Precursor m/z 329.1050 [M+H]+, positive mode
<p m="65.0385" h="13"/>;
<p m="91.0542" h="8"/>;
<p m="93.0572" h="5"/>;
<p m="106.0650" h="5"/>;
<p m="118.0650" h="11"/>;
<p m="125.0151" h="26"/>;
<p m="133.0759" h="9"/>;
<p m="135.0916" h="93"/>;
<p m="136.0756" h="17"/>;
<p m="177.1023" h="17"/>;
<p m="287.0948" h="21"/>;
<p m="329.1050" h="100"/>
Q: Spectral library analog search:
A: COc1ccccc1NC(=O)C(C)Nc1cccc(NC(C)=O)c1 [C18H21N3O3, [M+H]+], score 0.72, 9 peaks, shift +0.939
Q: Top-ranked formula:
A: C18H17ClN2O2
Q: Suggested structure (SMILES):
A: CC(=O)N1CCc2ccc(NC(=O)Cc3ccc(Cl)cc3)cc21
Q: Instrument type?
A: Orbitrap ID-X, MSn scans merged into one pseudo-MS2
Q: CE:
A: NCE 20/40/45/60 merged
